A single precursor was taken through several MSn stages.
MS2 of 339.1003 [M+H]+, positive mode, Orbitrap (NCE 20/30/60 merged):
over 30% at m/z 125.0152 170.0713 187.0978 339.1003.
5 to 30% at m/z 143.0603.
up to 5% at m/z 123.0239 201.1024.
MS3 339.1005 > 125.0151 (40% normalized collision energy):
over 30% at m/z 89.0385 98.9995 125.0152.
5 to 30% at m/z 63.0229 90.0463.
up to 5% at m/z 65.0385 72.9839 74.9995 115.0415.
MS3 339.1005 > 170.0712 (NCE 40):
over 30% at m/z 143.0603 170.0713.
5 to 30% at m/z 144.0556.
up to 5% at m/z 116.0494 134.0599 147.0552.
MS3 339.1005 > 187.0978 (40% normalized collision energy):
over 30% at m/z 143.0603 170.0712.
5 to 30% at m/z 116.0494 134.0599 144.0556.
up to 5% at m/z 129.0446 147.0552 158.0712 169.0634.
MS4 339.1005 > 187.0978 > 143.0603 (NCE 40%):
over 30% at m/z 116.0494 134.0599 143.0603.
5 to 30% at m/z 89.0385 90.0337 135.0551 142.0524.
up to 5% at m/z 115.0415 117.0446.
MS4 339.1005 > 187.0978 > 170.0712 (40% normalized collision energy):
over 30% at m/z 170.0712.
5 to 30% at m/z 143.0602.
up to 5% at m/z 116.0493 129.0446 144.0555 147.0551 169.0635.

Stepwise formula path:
C18H16ClN4O+ -(C11H10N4O)-> C7H6Cl+
C18H16ClN4O+ -(C8H8ClNO)-> C10H8N3+
C18H16ClN4O+ -(C8H5ClO)-> C10H11N4+ -(CH4N2)-> C9H7N2+
C18H16ClN4O+ -(C8H5ClO)-> C10H11N4+ -(H3N)-> C10H8N3+
Q: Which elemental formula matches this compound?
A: C18H15ClN4O
Q: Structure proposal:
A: O=C(Cc1ccc(Cl)cc1)NCc1nccnc1-c1cccnc1
